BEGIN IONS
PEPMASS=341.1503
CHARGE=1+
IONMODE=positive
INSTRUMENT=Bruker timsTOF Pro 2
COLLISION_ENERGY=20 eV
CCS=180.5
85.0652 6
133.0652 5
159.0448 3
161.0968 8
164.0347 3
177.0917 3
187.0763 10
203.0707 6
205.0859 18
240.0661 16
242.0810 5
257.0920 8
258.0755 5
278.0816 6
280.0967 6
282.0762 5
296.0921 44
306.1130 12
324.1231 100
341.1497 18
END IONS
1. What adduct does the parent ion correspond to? [M+H]+
2. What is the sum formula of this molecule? C19H20N2O4
3. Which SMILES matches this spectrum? NC(=O)c1cccc(NC(=O)c2cccc(OCC3CCCO3)c2)c1
